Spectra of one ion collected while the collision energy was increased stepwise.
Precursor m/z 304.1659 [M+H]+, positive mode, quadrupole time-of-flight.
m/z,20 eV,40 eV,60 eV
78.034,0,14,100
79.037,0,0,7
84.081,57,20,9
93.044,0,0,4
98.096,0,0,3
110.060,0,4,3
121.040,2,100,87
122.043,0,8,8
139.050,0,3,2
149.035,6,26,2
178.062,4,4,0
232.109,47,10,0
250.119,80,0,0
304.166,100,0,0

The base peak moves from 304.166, C16H22N3O3+, at the lowest energy to 78.034, C5H4N+, at the highest.
Fragments	250.119 C12H16N3O3+; 232.109 C12H14N3O2+; 149.035 C7H5N2O2+; 121.040 C6H5N2O+; 84.081 C5H10N+; 78.034 C5H4N+
Formula	C16H21N3O3
Name	6-[3-(cyclopropylmethoxy)piperidine-1-carbonyl]pyridine-3-carboxamide
Smiles	NC(=O)c1ccc(C(=O)N2CCCC(OCC3CC3)C2)nc1
